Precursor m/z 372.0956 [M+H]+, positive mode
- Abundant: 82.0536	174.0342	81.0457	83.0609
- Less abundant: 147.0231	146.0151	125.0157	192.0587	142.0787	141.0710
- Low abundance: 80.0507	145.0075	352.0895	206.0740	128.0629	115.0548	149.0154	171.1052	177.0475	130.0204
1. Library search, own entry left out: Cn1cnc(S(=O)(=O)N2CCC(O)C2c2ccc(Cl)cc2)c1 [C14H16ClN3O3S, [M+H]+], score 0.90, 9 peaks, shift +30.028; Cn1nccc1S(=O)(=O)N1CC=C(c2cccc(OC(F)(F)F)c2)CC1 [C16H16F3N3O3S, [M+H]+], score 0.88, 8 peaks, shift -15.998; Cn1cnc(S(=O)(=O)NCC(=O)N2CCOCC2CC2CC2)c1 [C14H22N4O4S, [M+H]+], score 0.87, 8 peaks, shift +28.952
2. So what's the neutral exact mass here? 371.0871
3. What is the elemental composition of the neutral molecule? C16H19ClFN3O2S
4. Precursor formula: C16H20ClFN3O2S+
5. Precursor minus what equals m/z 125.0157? C9H14FN3O2S
6. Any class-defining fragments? 125.0157 = chlorobenzyl
7. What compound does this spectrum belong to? 4-[(4-chlorophenyl)methyl]-4-fluoro-1-[(1-methyl-1H-imidazol-4-yl)sulfonyl]piperidine
8. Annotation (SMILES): Cn1cnc(S(=O)(=O)N2CCC(F)(Cc3ccc(Cl)cc3)CC2)c1
9. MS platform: Bruker timsTOF Pro 2
10. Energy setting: 60 eV
11. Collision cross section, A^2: 178.2
